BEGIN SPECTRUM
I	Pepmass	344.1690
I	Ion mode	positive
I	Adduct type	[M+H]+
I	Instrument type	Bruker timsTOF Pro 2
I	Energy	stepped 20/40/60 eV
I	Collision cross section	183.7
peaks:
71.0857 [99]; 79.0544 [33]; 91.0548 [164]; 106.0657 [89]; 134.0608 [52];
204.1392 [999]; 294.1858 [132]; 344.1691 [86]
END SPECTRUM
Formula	C20H25NO2S
Precursor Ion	C20H26NO2S+
Fragments	204.1392 C13H18NO+, 134.0608 C8H8NO+, 106.0657 C7H8N+, 91.0548 C7H7+, 79.0544 C6H7+, 71.0857 C5H11+
Smiles	CCC(C)(C)C(=O)Nc1cccc(CS(=O)Cc2ccccc2)c1
